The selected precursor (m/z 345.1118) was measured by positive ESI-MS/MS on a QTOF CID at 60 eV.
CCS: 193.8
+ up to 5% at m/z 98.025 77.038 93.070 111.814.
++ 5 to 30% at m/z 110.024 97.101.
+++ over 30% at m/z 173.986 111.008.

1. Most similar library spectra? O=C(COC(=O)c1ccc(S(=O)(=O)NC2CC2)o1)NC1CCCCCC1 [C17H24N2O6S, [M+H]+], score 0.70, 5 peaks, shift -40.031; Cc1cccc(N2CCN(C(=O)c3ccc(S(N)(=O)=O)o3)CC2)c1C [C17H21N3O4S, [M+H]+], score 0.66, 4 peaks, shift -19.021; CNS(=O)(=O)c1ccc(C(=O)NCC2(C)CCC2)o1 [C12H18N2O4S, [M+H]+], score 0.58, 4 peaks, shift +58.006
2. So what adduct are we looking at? [M+H]+
3. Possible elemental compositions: C10H16F4N6OS (+0.8 ppm), C14H20N2O6S (+0.9 ppm), C11H18F2N2O8 (+4.1 ppm), C11H19ClF2N4O4 (-5.1 ppm), C13H23F2O4PS (+6.5 ppm); 92 CHNOPSFCl formulas within 10 ppm
4. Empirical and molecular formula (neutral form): C14H20N2O6S
5. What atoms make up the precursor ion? C14H21N2O6S+
6. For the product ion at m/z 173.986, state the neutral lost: C9H17NO2
7. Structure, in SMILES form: CC1CCC(NC(=O)COC(=O)c2ccc(S(N)(=O)=O)o2)CC1
